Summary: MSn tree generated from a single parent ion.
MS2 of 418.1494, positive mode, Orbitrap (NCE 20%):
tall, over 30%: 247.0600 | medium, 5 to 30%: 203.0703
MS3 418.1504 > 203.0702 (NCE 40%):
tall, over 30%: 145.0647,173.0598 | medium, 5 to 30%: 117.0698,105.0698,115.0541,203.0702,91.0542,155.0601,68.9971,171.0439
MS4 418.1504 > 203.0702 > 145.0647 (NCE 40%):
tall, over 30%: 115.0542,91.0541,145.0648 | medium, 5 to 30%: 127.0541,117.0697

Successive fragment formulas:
C21H24NO8+ -(C9H13NO5)-> C12H11O3+ -(C2H2O2)-> C10H9O+
{"adduct": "[M+NH4]+", "formula": "C21H20O8", "np_class": "Shikimates and Phenylpropanoids; Lignans", "smiles": "COc1cc(C2c3cc4c(c(O)c3CC3COC(=O)C32)OCO4)cc(OC)c1O", "name": "4-hydroxy-9-(4-hydroxy-3,5-dimethoxy-phenyl)-5a,6,8a,9-tetrahydro-5H-isobenzofuro[6,5-f][1,3]benzodioxol-8-one", "reported_from": "Podophyllum peltatum, Sinopodophyllum hexandrum, Linum flavum, Linum capitatum and 20 more"}
